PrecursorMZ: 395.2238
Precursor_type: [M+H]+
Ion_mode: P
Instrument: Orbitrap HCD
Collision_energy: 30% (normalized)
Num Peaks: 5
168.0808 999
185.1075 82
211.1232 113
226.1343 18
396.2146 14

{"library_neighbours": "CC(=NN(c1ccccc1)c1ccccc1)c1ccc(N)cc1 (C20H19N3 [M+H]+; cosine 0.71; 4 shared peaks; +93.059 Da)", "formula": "C26H26N4", "fragments": "211.1232 C14H15N2+, 185.1075 C12H13N2+, 168.0808 C12H10N+", "smiles": "n1ccccc1-c1ccc(CNCCNCc2ccc(-c3ccccn3)cc2)cc1"}
